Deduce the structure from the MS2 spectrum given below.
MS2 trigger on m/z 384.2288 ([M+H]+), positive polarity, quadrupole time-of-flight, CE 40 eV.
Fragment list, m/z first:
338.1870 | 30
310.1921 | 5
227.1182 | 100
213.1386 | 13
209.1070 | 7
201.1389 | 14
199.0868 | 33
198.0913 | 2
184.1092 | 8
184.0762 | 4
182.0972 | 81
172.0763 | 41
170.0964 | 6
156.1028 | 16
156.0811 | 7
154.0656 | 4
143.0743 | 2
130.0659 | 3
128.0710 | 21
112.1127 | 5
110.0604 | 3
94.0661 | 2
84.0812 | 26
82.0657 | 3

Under [M+H]+, neutral M equals 384.2288 - 1.0073 = 383.2215 Da.
48 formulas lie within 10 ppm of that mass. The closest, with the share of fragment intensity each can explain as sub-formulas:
C22H29N3O3 +1.6 ppm, 100%
C12H27F2N9O3 +2.7 ppm, 88%
C14H33N5O5S +3.3 ppm, 61%
C20H26FN7 -4.8 ppm, 82%
C22H29N3O3 was retained as the molecular formula: +1.6 ppm, RDBE 10, best fragment agreement.
Fragment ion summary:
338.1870 C20H24N3O2+, loss of ethanol (C2H6O)
227.1182 C14H15N2O+, loss of C8H15NO2
199.0868 C12H11N2O+, loss of C10H19NO2
182.0972 C13H12N+, loss of C9H18N2O3
156.1028 C8H14NO2+, loss of C14H16N2O
128.0710 C6H10NO2+, loss of C16H20N2O
84.0812 C5H10N+, loss of C17H20N2O3; tetrahydropyridinium (piperidine type)
For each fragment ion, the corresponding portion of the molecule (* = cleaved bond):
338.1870 *C(=O)N1CCCC(C(=O)N2CCC(c3c[nH]c4ccccc34)CC2)C1
227.1182 *C(=O)N1CCC(c2c[nH]c3ccccc23)CC1
182.0972 *CCC(CC*)c1c[nH]c2ccccc12
156.1028 *C1CCCN(C(=O)OCC)C1
Candidate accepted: CCOC(=O)N1CCCC(C(=O)N2CCC(c3c[nH]c4ccccc34)CC2)C1, C22H29N3O3.
